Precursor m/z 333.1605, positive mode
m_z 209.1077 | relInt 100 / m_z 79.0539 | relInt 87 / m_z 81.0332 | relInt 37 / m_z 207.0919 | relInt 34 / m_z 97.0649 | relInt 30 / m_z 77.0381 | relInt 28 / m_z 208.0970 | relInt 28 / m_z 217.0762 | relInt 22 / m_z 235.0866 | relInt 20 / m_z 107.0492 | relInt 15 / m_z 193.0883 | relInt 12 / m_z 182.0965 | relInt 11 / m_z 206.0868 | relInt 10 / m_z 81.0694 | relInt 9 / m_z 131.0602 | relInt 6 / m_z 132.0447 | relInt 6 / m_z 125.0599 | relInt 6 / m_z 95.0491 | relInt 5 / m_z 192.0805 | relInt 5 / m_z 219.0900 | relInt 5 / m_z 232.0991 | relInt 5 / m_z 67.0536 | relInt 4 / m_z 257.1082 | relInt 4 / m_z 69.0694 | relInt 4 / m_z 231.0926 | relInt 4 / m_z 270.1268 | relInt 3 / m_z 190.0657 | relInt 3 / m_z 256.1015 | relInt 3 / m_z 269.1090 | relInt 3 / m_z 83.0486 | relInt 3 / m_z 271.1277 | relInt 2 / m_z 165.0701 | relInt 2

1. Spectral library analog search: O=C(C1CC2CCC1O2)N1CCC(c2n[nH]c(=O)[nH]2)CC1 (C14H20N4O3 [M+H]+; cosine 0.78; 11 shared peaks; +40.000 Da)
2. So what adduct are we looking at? [M+H]+
3. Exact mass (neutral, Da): 332.1525
4. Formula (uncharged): C21H20N2O2
5. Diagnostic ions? 77.0381 = phenyl
6. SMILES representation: O=C(Nc1c(-c2ccccc2)[nH]c2ccccc12)C1CC2CCC1O2
7. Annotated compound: rac-(1R,2S,4S)-N-(2-phenyl-1H-indol-3-yl)-7-oxabicyclo[2.2.1]heptane-2-carboxamide
8. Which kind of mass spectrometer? Bruker timsTOF Pro 2
9. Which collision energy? 40 eV
10. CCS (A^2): 179.3
